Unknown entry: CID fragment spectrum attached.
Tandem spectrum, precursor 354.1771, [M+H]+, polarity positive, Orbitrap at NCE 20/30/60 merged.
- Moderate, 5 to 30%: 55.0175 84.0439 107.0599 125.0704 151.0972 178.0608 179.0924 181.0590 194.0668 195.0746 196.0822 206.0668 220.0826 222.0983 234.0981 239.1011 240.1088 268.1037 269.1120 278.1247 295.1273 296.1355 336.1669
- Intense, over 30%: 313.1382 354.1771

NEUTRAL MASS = 353.1699
FRAGMENTS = 313.1382 C12H19N5O5+; 296.1355 C12H18N5O4+; 278.1247 C12H16N5O3+; 222.0983 C9H12N5O2+; 220.0826 C9H10N5O2+; 195.0746 C7H9N5O2+; 194.0668 C7H8N5O2+; 179.0924 C8H11N4O+
FORMULA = C15H23N5O5
GROUPS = alcohol, imidazole, pyrimidine
SMILES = C=CCOCC(O)Cn1c(NCC(C)O)nc2c1c(=O)[nH]c(=O)n2C
